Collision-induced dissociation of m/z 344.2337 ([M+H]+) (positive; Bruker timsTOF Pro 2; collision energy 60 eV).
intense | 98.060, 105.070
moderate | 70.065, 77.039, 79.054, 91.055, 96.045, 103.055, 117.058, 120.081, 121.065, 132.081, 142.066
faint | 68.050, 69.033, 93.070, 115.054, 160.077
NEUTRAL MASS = 343.2260
PRECURSOR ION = C20H30N3O2+
FRAGMENTS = 132.081 C9H10N+; 105.070 C8H9+; 98.060 C5H8NO+; 79.054 C6H7+; 77.039 C6H5+
DIAGNOSTIC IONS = 91.055 = benzyl/tropylium, 77.039 = phenyl, 70.065 = pyrrolinium (proline/pyrrolidine immonium)
FORMULA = C20H29N3O2
RDBE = 8
GROUPS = amide, lactam, tertiary amine, benzene ring, piperidine
SMILES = c1c(CNC(=O)CN2CCCC2=O)cccc1CN1CCC(C)CC1
